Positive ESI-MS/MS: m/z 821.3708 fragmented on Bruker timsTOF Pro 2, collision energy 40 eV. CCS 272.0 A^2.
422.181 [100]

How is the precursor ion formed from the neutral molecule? [2M+Na]+
Neutral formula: C20H25N5O4
